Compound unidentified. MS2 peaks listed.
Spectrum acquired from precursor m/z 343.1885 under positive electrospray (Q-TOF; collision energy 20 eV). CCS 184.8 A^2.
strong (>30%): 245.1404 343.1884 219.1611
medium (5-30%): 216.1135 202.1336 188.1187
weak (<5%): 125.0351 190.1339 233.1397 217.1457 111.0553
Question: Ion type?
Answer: [M+H]+
Question: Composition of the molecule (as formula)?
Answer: C17H22N6O2
Question: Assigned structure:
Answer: Cn1c(C(=O)N2CC(c3nc(C4CC4)n[nH]3)C(C3CC3)C2)c[nH]c1=O
